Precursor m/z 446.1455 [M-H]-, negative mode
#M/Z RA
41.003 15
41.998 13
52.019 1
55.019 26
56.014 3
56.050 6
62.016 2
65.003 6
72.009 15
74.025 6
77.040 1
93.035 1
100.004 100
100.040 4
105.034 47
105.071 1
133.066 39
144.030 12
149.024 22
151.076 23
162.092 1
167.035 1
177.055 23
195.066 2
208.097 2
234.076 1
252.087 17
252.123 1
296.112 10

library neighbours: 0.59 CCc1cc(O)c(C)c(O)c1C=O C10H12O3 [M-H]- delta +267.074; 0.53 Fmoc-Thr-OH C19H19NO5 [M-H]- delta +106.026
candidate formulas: C16H29ClF6NO2P (-0.2 ppm), C22H25NO9 (-0.3 ppm), C27H21N5S (+2.3 ppm), C16H31Cl2N3O7 (-2.5 ppm), C20H30FNO5S2 (-4.8 ppm); 107 CHNOPSFCl formulas within 5 ppm
formula: C22H25NO9
precursor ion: C22H24NO9-
fragments: 133.066 C9H9O-, 105.034 C7H5O-, 100.004 C3H2NO3-
diagnostic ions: 41.998 = cyanate
smiles: Cc1cc(OC(=O)c2c(C)c(C)c(O)c(C)c2O)cc(O)c1C(=O)NC(C(=O)O)C(C)O
instrument: Orbitrap ID-X, MSn scans merged into one pseudo-MS2
collision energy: merged NCE 15/20/30/40/60
